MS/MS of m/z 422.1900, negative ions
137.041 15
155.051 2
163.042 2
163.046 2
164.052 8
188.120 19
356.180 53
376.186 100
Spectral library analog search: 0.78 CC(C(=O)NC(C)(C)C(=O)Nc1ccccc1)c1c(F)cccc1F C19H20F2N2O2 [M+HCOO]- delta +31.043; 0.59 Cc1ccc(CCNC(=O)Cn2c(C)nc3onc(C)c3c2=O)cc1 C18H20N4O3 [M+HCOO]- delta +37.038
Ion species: [M+HCOO]-
Candidate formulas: C20H25F2N3O2 (+0.8 ppm), C14H27N5O7 (+2.0 ppm), C18H33FNO2PS (-9.5 ppm), C19H33ClFNOS (-9.9 ppm); 58 CHNOPSFCl formulas within 10 ppm
Write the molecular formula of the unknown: C20H25F2N3O2
Detected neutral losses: CH2O2 (formic acid from the adduct) to 376.186
Q: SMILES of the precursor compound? CC(NC(=O)C1CCCOC1c1ccnn1C(C)C)c1ccc(F)cc1F
Instrument: Bruker timsTOF Pro 2
CE: 20 eV
CCS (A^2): 192.3
